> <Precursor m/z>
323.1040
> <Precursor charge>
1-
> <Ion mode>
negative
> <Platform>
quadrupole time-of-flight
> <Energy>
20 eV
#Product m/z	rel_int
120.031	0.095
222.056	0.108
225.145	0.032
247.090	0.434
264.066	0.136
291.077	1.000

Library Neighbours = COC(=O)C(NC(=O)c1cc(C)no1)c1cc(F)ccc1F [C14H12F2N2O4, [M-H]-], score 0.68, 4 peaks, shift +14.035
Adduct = [M-H]-
Candidate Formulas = C18H16N2O4 (+0.8 ppm), C11H13F5N6 (-2.8 ppm), C7H19ClF2N6O4 (-3.6 ppm), C17H21ClO4 (-4.8 ppm), C10H20F4N2O3S (-5.6 ppm); 63 CHNOPSFCl formulas within 10 ppm
Formula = C18H16N2O4
Precursor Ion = C18H15N2O4-
Rdbe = 12
Smiles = c1ccc2ccc(C(NC(=O)c3cc(C)no3)C(=O)OC)cc2c1
